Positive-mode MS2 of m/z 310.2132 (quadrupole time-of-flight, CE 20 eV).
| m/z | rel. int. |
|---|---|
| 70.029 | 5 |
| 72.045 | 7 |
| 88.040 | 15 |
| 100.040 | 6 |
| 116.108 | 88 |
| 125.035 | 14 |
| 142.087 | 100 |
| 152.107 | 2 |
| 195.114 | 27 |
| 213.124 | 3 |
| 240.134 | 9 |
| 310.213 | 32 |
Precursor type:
[M+H]+
Formula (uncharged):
C16H27N3O3
Enter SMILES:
CCC(CC)c1cc(CNC(=O)N2CCOCC2CC)on1
